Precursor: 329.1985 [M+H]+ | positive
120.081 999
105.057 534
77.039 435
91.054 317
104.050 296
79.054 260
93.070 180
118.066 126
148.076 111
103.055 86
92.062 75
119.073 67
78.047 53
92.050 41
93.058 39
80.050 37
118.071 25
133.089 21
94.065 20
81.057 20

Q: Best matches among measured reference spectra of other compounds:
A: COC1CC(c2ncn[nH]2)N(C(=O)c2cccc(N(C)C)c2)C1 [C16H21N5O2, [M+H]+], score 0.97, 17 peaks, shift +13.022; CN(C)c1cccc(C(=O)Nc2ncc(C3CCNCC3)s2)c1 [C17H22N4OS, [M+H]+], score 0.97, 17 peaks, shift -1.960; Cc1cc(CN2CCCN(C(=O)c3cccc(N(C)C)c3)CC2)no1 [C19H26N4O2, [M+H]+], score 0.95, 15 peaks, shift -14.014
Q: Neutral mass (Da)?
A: 328.1899
Q: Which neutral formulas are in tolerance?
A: C15H25FN4O3 (+0.5 ppm), C18H24N4O2 (+4.0 ppm), C14H30ClFN2O3 (-5.1 ppm), C12H29FN4O3S (-9.8 ppm); 27 CHNOPSFCl formulas within 10 ppm
Q: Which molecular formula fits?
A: C18H24N4O2
Q: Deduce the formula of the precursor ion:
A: C18H25N4O2+
Q: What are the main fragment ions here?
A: 120.081 C8H10N+, 105.057 C7H7N+, 77.039 C6H5+
Q: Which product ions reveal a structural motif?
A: 77.039 = phenyl
Q: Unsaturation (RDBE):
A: 9
Q: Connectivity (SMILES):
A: Cc1cc(CN2CCN(C(=O)c3cccc(N(C)C)c3)CC2)no1
Q: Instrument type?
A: Bruker timsTOF Pro 2
Q: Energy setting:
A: 60 eV
